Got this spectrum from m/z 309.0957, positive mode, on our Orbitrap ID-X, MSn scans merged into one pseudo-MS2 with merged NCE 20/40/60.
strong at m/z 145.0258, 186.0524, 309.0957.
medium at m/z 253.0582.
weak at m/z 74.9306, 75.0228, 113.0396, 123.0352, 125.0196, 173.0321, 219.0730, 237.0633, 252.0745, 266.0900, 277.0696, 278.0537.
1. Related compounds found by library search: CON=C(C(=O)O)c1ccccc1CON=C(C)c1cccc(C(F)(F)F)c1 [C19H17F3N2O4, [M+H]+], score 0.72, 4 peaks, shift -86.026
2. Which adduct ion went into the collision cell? [M+H]+
3. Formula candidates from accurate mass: C14H11F3N4O (-0.2 ppm), C16H17FO3S (+0.6 ppm), C10H18FN4O2PS (+3.9 ppm); 30 CHNOPSFCl formulas within 5 ppm
4. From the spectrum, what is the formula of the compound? C14H11F3N4O
5. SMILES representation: c1ccc(C(F)(F)F)cc1-n1nc2c(=O)[nH]nc(C)c2c1C
